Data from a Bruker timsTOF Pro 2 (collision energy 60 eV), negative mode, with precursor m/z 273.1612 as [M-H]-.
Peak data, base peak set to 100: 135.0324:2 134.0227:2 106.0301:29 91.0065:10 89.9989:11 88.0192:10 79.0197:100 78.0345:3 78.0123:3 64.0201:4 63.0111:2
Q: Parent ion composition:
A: C16H21N2O2-
Q: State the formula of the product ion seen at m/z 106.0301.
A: C6H4NO-
Q: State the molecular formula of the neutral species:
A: C16H22N2O2
Q: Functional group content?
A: amide, nitrile, furan
Q: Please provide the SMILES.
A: CCC1CCC(CNC(=O)c2cc(C#N)oc2C)CC1
